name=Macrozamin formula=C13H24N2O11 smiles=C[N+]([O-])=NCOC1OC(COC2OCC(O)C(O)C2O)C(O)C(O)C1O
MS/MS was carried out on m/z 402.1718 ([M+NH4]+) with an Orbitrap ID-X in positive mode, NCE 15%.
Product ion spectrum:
- Major [> 30 %]: 61.039 [CH5N2O+] / 91.050 [C2H7N2O2+] / 115.038 [C5H7O3+] / 223.092 [C7H15N2O6+] / 295.102 [C11H19O9+]
- Moderate [5–30 %]: 73.028 [C3H5O2+] / 73.039 [C2H5N2O+] / 133.049 [C5H9O4+]
